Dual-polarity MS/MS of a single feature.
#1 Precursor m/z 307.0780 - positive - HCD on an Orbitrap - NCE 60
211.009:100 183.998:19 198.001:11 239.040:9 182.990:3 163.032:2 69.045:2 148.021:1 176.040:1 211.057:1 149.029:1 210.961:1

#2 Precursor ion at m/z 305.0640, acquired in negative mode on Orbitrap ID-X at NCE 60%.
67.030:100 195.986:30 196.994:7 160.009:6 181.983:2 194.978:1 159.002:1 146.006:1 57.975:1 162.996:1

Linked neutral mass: 306.0707 from 307.0780 as [M+H]+; 306.0713 from 305.0640 as [M-H]-
Formula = C14H15ClN4S
Fragments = from the [M-H]- precursor, 195.986 C8H5ClN2S-; 160.009 C8H4N2S-; 67.030 C3H3N2-
Smiles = Cc1cc(Cl)cc2sc(NCCCn3ccnc3)nc12
